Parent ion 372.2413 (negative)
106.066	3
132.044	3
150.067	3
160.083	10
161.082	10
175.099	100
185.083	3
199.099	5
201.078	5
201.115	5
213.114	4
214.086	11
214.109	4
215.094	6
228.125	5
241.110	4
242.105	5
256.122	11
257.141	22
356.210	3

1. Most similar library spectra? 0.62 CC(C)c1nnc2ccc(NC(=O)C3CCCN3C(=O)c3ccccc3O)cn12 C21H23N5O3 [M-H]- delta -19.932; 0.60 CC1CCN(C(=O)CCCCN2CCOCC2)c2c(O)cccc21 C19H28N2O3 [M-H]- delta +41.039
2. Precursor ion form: [M-H]-
3. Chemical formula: C20H31N5O2
4. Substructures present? amide; tertiary amine; pyridine; morpholine
5. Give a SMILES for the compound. C1CN(C(C(=O)Nc2ccc3nnc(C(C)C)n3c2)C(CC)CC)CCO1
6. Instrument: Bruker timsTOF Pro 2
7. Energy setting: 60 eV
8. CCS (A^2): 201.3
